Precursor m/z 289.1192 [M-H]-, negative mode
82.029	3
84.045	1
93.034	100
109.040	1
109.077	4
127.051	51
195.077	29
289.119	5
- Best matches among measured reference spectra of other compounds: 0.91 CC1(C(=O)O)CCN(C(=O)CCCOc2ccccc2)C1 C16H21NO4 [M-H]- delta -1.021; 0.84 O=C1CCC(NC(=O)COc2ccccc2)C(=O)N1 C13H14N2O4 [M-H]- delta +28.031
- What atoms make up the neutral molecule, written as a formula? C15H18N2O4
- Can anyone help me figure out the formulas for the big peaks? 195.077 C9H11N2O3-, 127.051 C5H7N2O2-, 109.077 C6H9N2-, 93.034 C6H5O-, 82.029 C4H4NO-
- Putative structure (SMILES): O=C1CCC(NC(=O)CCCOc2ccccc2)C(=O)N1
- Instrument: Orbitrap ID-X
- CE: NCE 20%
